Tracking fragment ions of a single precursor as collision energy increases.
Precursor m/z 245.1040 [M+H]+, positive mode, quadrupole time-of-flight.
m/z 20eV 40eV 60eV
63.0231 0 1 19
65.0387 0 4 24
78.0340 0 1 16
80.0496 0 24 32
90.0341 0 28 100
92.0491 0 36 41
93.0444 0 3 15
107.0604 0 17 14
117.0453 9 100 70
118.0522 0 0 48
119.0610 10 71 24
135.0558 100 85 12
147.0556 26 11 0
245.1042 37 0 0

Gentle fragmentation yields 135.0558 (C7H7N2O+) as the main ion, while stronger fragmentation makes 90.0341 (C6H4N+) the main ion.
- Can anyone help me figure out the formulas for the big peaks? 147.0556 C8H7N2O+; 135.0558 C7H7N2O+; 119.0610 C7H7N2+; 118.0522 C7H6N2+; 117.0453 C7H5N2+; 107.0604 C6H7N2+; 93.0444 C5H5N2+; 92.0491 C6H6N+
- State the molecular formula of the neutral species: C12H12N4O2
- Which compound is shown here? 1-[(5-ethyl-1,2,4-oxadiazol-3-yl)methyl]-4-methyl-2-oxo-1,2-dihydropyridine-3-carbonitrile
- Propose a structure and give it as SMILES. c1cc(C)c(C#N)c(=O)n1Cc1noc(CC)n1
